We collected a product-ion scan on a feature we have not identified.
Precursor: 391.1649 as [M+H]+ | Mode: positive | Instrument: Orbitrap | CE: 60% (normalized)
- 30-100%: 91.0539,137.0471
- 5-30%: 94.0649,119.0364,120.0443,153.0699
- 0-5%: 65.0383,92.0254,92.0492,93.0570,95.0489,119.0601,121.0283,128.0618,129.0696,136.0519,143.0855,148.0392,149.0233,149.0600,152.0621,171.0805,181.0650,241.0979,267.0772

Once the [M+H]+ adduct is accounted for, M = 391.1649 - 1.0073 = 390.1576 Da.
60 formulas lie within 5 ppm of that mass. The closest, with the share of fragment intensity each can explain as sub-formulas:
C23H22N2O4 -0.9 ppm, 100%
C18H23ClN6O2 +1.3 ppm, 100%
C17H23N6O3P +1.8 ppm, 100%
Rather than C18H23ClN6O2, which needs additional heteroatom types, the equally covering C23H22N2O4 is selected (-0.9 ppm, RDBE 14).
Given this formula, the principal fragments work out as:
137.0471 C7H7NO2+, loss of C16H16NO2
120.0443 C7H6NO+, loss of C16H17NO3
119.0364 C7H5NO+, loss of C16H18NO3
94.0649 C6H8N+, loss of C17H15NO4
91.0539 C7H7+, loss of C16H16N2O4; benzyl/tropylium
Substructure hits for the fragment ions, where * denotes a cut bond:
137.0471 *Nc1ccccc1C(=O)O
120.0443 *Nc1ccccc1C(*)=O
119.0364 *Nc1ccccc1C(*)=O
94.0649 *Nc1ccccc1*
Structure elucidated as CCOc1cc(C=NNc2ccccc2C(=O)O)ccc1OCc1ccccc1; its formula is C23H22N2O4.
